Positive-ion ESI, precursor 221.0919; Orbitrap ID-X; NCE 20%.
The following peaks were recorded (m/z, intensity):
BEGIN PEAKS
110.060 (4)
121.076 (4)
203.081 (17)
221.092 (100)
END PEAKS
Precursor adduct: [M+H]+. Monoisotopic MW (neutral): 220.0848. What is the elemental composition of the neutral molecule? C11H12N2O3. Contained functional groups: carboxylic acid, lactam, pyridine. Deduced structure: n1ccccc1CN1CC(C(=O)O)CC1=O.
